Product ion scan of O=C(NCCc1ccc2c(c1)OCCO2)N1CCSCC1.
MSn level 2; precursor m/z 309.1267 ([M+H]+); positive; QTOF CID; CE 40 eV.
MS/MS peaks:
<mz_array>104.0538 76.0232 163.0763 130.0329 91.0551 87.0273 206.0821 119.0499</mz_array>
<intensity_array>1.000 0.280 0.239 0.107 0.053 0.026 0.026 0.020</intensity_array>
